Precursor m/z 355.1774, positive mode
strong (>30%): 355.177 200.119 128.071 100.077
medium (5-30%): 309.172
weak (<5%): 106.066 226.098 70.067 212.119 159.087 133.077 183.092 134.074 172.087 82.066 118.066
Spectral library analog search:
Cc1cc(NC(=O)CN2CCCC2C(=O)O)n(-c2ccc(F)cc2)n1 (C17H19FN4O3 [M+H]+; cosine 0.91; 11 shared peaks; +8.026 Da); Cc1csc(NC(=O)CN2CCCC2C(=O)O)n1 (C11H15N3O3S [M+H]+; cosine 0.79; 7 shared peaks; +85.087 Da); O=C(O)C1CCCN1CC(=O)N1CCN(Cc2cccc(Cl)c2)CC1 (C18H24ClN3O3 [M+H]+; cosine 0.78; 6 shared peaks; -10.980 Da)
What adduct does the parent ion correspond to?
[M+H]+
Formula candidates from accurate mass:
C11H24ClFN8O2 (+1.8 ppm), C10H24FN8O3P (+2.3 ppm), C19H22N4O3 (+2.6 ppm), C16H26ClF3N2O (+4.4 ppm), C16H23F5N2O (-8.3 ppm); 50 CHNOPSFCl formulas within 10 ppm
Formula:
C19H22N4O3
Predicted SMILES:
O=C(CN1CCCC1C(=O)O)Nc1cc(C2CC2)nn1-c1ccccc1
MS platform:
Bruker timsTOF Pro 2
Energy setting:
20/40/60 eV combined
Collision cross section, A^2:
184.5
